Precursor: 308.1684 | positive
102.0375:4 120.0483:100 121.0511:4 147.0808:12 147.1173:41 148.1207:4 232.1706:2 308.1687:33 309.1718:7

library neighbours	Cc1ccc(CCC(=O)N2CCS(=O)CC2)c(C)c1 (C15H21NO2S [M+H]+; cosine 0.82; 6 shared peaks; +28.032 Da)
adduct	[M+H]+
formula	C17H25NO2S
fragments	147.1173 C11H15+; 147.0808 C10H11O+; 120.0483 C4H10NOS+
smiles	N1(C(=O)CC(C)c2ccc(C(C)C)cc2)CCS(=O)CC1
instrument	Bruker timsTOF Pro 2
collision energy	20 eV
ccs	178.4
